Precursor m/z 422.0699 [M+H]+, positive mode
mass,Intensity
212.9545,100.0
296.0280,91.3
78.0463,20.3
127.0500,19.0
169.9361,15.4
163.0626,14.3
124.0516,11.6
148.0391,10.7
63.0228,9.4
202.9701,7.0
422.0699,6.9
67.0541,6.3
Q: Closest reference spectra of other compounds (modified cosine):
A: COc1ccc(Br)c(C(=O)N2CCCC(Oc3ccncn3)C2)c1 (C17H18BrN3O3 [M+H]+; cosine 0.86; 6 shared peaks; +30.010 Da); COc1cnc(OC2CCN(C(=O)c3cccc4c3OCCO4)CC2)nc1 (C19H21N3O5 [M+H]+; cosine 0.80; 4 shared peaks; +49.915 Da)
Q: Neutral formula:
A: C18H20BrN3O4
Q: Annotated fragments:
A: 296.0280 C13H15BrNO2+, 212.9545 C8H6BrO2+, 78.0463 C6H6+
Q: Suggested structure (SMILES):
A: COc1cnc(OC2CCN(C(=O)c3cc(OC)ccc3Br)CC2)nc1
Q: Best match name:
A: 2-{[1-(2-bromo-5-methoxybenzoyl)piperidin-4-yl]oxy}-5-methoxypyrimidine
Q: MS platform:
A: Orbitrap ID-X, MSn scans merged into one pseudo-MS2
Q: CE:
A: NCE 15/20/40/60 merged
